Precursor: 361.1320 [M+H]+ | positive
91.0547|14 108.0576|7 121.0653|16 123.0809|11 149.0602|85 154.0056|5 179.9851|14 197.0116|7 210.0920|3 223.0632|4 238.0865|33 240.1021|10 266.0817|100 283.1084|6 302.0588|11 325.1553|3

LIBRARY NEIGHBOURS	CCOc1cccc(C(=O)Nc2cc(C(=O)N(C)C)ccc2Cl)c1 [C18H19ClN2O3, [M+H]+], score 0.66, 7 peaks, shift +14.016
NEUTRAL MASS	360.1241
FORMULA	C19H21ClN2O3
SMILES	COc1cc(C(=O)Nc2cc(C(=O)NC(C)C)ccc2Cl)ccc1C
NAME	N-{2-chloro-5-[(propan-2-yl)carbamoyl]phenyl}-3-methoxy-4-methylbenzamide
INSTRUMENT	Bruker timsTOF Pro 2
COLLISION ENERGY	40 eV
CCS	195.7
